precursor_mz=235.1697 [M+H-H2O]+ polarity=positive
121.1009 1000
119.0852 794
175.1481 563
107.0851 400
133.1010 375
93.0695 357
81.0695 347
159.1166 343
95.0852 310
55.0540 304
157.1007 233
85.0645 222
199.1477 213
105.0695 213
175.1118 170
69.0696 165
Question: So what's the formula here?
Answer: C15H24O3
Question: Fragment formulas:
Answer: 175.1481 C13H19+, 159.1166 C12H15+, 133.1010 C10H13+, 121.1009 C9H13+, 119.0852 C9H11+, 107.0851 C8H11+, 93.0695 C7H9+, 81.0695 C6H9+
Question: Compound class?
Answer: Fatty Acyls / Fatty acids and conjugates
Question: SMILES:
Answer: C=C(C=CC(CCC(=O)O)C(C)C)CCC(C)=O
Question: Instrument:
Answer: Orbitrap ID-X
Question: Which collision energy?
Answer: NCE 30
